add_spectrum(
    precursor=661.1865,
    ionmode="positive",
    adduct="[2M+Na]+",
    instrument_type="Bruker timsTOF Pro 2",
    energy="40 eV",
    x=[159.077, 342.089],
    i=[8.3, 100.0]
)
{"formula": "C15H17N3O3S", "smiles": "CN(C)c1cccc(NS(=O)(=O)c2ccc3c(c2)CCO3)n1"}
